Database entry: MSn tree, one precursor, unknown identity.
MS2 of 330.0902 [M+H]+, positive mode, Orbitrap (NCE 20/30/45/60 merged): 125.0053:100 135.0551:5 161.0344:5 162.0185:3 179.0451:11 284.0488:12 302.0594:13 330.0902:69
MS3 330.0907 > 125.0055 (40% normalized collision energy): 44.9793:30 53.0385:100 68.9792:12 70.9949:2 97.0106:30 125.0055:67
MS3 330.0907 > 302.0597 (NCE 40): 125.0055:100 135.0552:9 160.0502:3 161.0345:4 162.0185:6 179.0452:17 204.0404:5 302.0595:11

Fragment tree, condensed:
C16H16N3O3S+ -(C10H11N3O2)-> C6H5OS+
C16H16N3O3S+ -(C2H4)-> C14H12N3O3S+
Formula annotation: C16H15N3O3S
What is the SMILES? CCOC(=O)c1cnn2ccc(NC(=O)c3cc(C)cs3)cc12
